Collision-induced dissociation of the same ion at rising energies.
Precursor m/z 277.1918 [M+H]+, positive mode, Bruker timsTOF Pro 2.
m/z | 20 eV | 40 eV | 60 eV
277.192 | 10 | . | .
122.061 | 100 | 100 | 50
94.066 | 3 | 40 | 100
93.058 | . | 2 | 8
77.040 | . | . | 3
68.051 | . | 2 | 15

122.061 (C7H8NO+) rules the low-energy spectrum, and 94.066 (C6H8N+) rules the high-energy one.
1. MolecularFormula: C16H24N2O2
2. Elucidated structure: OCCN(Cc1cnc(C2CC2)o1)C1CC2CCC1C2
